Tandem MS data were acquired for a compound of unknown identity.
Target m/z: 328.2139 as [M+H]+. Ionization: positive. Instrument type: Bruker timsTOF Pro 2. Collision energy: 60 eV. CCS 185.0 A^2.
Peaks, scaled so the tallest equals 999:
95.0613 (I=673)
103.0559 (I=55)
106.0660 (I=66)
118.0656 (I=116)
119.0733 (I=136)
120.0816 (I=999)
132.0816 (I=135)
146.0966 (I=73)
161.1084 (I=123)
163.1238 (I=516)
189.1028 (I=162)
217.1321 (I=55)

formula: C18H25N5O
smiles: C(CC(=O)N1CCN(c2ccccc2)CC1)NCc1c[nH]nc1C
name: 3-{[(3-methyl-1H-pyrazol-4-yl)methyl]amino}-1-(4-phenylpiperazin-1-yl)propan-1-one
